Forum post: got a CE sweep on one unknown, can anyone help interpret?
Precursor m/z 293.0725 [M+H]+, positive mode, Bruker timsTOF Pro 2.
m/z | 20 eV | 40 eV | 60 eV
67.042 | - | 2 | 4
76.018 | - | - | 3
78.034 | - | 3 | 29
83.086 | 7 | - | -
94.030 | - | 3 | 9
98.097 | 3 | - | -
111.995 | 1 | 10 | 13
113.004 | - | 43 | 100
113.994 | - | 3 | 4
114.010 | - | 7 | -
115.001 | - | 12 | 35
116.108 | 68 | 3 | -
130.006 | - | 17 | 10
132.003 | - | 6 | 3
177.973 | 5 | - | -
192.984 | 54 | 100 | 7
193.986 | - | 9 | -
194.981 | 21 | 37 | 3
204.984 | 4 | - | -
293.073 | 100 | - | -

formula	C11H17ClN2O3S
name	5-chloro-N-(1-hydroxy-3-methylpentan-2-yl)pyridine-3-sulfonamide
smiles	CCC(C)C(CO)NS(=O)(=O)c1cncc(Cl)c1
